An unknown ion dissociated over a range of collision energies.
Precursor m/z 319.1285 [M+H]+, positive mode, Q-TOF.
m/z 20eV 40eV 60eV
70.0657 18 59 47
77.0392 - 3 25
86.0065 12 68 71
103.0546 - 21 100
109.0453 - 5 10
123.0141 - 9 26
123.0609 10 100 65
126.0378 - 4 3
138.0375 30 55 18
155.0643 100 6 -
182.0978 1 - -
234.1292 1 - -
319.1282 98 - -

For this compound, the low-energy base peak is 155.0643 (C7H11N2S+) and the high-energy base peak is 103.0546 (C8H7+).
formula: C17H19FN2OS
smiles: CC(CC(=O)N1CCCC1c1nccs1)c1ccc(F)cc1
name: 3-(4-fluorophenyl)-1-[2-(1,3-thiazol-2-yl)pyrrolidin-1-yl]butan-1-one
